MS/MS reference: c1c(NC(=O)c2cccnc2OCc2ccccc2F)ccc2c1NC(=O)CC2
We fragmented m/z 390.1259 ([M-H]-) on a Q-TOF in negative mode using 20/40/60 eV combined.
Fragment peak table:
Tall, 30-100%	119.061 161.072 187.052 228.046 390.126
Medium, 5-30%	75.025 95.030 280.073
CCS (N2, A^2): 198.8
